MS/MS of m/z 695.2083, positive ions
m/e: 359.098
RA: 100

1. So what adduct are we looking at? [2M+Na]+
2. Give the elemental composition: C17H15F3N2O2
3. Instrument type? Bruker timsTOF Pro 2
4. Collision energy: 20 eV
5. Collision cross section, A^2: 253.8
